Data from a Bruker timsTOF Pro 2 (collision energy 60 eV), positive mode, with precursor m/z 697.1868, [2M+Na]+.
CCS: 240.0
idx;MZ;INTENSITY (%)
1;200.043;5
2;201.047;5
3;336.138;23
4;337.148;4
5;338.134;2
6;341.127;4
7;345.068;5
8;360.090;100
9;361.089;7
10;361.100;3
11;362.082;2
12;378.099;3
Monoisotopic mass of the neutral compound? 337.0984. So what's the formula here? C16H19NO5S.
